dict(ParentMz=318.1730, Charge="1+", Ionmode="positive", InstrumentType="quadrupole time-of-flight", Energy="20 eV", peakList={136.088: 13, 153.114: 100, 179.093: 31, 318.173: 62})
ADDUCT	[M+H]+
CANDIDATE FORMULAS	C18H24ClN3 (-0.5 ppm), C16H20FN5O (+1.7 ppm), C10H22F3N5O3 (-5.5 ppm), C11H23N7O2S (+7.3 ppm); 24 CHNOPSFCl formulas within 10 ppm
FORMULA	C16H20FN5O
SMILES	c1c(F)cccc1CCNC(=O)NCc1nnc2n1CCCC2
NAME	1-[2-(3-fluorophenyl)ethyl]-3-({5H,6H,7H,8H-[1,2,4]triazolo[4,3-a]pyridin-3-yl}methyl)urea
